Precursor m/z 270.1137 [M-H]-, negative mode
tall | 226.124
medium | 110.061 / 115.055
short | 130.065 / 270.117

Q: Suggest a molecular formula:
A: C16H17NO3
Q: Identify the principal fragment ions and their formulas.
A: 226.124 C15H16NO-, 115.055 C9H7-, 110.061 C6H8NO-
Q: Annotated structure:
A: O=C(NC1CC(C(=O)O)c2ccccc21)C1CC=CC1
Q: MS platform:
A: Bruker timsTOF Pro 2
Q: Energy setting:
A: 20 eV
Q: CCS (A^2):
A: 165.1
